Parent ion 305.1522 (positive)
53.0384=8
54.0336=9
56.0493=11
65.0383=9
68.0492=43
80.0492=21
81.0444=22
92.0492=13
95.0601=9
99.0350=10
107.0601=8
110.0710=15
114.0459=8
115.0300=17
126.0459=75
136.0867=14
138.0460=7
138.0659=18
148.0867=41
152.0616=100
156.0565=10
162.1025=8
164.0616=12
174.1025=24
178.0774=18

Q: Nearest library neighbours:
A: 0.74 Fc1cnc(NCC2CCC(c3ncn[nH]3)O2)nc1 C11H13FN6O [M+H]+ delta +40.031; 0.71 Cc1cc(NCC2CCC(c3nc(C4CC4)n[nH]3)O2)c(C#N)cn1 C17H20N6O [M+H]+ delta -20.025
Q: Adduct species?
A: [M+H]+
Q: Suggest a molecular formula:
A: C14H17FN6O
Q: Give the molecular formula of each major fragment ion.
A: 174.1025 C10H12N3+; 152.0616 C7H7FN3+; 148.0867 C8H10N3+; 126.0459 C5H5FN3+; 68.0492 C4H6N+
Q: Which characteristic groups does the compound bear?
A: pyrimidine, aryl fluoride
Q: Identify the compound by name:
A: N-{[(2R,5S)-5-(3-cyclopropyl-1H-1,2,4-triazol-5-yl)oxolan-2-yl]methyl}-5-fluoropyrimidin-2-amine
Q: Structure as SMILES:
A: Fc1cnc(NCC2CCC(c3nc(C4CC4)n[nH]3)O2)nc1
Q: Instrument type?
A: Orbitrap ID-X
Q: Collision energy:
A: 60% (normalized)
